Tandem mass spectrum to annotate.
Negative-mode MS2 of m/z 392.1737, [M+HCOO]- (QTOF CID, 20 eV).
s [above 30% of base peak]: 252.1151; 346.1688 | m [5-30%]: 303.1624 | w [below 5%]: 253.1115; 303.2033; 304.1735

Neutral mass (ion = [M+HCOO]-): 392.1737 - 44.9982 = 347.1755 Da.
Accurate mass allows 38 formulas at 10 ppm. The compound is C17H22FN5O2 (-0.7 ppm, 9 rings plus double bonds).
Can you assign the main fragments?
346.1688 C17H21FN5O2-, loss of formic acid from the adduct (CH2O2)
252.1151 C12H15FN3O2-, loss of C6H8N2O2
It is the C17H22FN5O2 compound drawn as COc1cc(N2CCN(C(=O)NCc3c[nH]nc3C)CC2)ccc1F.
